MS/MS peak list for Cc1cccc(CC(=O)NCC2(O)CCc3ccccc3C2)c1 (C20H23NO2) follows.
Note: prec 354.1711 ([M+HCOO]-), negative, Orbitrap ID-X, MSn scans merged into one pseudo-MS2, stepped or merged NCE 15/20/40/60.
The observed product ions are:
strong (>30%): 44.9977
medium (5-30%): 105.0709 290.1551 308.1656
weak (<5%): 184.0766
